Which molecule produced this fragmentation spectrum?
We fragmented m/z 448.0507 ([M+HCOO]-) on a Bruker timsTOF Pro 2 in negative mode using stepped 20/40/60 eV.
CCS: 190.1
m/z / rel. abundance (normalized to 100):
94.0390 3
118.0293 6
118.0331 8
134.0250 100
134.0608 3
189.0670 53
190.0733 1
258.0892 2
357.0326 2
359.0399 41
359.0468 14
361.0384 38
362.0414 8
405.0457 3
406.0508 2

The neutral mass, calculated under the [M+HCOO]- assumption, is 448.0507 - 44.9982 = 403.0525 Da.
Elemental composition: C18H18BrN3O3, -1.6 ppm, RDBE 11.
Interpreting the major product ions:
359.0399 C17H16BrN2O2-, loss of C2H3NO3
189.0670 C10H9N2O2-, loss of C9H10BrNO3
134.0250 C7H4NO2-, loss of C12H15BrN2O3
118.0293 C7H4NO-, loss of C12H15BrN2O4
Result: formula C18H18BrN3O3, SMILES NC(=O)CN(CCn1c(=O)oc2ccccc21)Cc1ccc(Br)cc1
